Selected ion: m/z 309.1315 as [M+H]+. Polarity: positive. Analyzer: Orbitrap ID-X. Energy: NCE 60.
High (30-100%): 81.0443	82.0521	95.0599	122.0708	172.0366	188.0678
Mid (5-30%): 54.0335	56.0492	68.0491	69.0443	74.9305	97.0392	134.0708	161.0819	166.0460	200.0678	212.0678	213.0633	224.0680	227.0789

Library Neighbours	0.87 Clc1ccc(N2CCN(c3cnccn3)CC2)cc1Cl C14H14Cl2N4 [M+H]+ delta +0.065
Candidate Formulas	C7H19F3N6O2S (0.0 ppm), C9H17FN6O5 (-0.7 ppm), C15H15F3N4 (-2.1 ppm), C10H21N4O5P (-2.4 ppm); 17 CHNOPSFCl formulas within 5 ppm
Formula	C15H15F3N4
Fragments	172.0366 C8H5F3N+; 122.0708 C6H8N3+; 82.0521 C4H6N2+
Smiles	FC(F)(F)c1cccc(N2CCN(c3cnccn3)CC2)c1
